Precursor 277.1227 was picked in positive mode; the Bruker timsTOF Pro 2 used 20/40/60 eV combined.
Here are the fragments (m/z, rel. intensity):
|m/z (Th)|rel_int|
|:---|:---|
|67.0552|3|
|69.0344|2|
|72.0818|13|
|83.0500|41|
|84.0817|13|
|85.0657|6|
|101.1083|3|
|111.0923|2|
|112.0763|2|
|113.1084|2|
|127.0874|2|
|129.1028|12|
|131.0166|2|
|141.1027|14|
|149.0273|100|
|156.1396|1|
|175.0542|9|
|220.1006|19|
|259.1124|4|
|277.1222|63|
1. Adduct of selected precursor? [M+H]+
2. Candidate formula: C11H20N2O4S
3. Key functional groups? lactam, sulfonamide
4. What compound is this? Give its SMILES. O=S(=O)(CC1CCOC1)NC1C(=O)NCC1(C)C
